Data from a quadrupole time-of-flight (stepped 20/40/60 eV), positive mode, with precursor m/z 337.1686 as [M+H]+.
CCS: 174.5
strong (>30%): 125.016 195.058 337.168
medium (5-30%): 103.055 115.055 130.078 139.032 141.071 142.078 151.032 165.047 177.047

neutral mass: 336.1605
precursor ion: C18H26ClN2O2+
fragments: 195.058 C11H12ClO+; 177.047 C11H10Cl+; 165.047 C10H10Cl+; 151.032 C9H8Cl+; 142.078 C11H10+; 139.032 C8H8Cl+; 130.078 C10H10+; 125.016 C7H6Cl+
diagnostic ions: 125.016 = chlorobenzyl
formula: C18H25ClN2O2
rdbe: 7
groups: amide; secondary amine; benzene ring; pyrrolidine; aryl chloride
smiles: CNCC1CCN(C(=O)C2(c3ccccc3Cl)CCOCC2)C1
